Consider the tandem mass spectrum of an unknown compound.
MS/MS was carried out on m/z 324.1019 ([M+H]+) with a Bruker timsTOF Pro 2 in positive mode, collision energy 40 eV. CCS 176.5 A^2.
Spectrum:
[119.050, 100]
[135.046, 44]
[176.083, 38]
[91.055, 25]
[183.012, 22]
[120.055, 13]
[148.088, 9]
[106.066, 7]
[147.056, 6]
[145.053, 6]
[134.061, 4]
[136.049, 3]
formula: C14H17N3O4S
smiles: CC(C)(C)c1nc(NS(=O)(=O)c2ccc3c(c2)CCO3)no1
